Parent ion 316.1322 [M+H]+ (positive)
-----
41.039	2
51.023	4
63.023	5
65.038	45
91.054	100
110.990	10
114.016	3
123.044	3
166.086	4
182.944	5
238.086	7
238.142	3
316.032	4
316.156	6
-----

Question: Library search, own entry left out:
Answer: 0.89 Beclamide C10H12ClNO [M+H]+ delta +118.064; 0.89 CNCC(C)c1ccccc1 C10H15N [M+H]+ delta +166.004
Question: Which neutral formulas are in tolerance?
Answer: C13H18F5NO2 (-2.7 ppm), C21H17NO2 (-3.2 ppm), C10H22FN3O5S (-4.7 ppm); 21 CHNOPSFCl formulas within 5 ppm
Question: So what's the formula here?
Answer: C21H17NO2
Question: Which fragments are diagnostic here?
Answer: 91.054 = benzyl/tropylium
Question: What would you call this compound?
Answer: 2,6-DIBENZYLOXYBENZONITRILE
Question: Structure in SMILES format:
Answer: N#Cc1c(OCc2ccccc2)cccc1OCc1ccccc1
Question: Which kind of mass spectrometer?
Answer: Orbitrap ID-X, MSn scans merged into one pseudo-MS2
Question: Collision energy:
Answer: merged NCE 20/30/40/60
